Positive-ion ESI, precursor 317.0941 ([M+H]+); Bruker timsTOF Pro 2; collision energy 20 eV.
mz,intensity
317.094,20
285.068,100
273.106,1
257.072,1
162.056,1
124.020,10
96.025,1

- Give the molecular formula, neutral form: C16H13FN2O4
- What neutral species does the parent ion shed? CH4O (methanol) to 285.068
- What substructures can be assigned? ester, amide, methoxy, benzene ring, pyridine, aryl fluoride
- In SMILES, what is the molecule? COC(=O)c1cccc2c1OCCN2C(=O)c1cncc(F)c1
